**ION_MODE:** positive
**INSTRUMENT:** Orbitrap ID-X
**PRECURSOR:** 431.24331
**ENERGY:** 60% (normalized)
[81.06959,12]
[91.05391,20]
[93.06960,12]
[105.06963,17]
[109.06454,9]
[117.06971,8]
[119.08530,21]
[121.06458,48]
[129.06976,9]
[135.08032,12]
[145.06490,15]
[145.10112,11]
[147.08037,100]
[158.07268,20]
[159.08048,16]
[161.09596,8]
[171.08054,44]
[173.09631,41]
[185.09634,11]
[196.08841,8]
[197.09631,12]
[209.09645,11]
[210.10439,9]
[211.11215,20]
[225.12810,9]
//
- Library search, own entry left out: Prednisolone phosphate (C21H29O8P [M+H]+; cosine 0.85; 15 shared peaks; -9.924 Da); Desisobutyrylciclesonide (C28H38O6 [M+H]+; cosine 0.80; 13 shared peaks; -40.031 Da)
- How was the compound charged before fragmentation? [M+H]+
- MolecularFormula: C25H34O6
- Likely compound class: Steroids and steroid derivatives / Hydroxysteroids
- What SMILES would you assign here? CCCC1OC2CC3C4CCC5=CC(=O)C=CC5(C)C4C(O)CC3(C)C2(C(=O)CO)O1
- Any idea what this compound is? budesonide
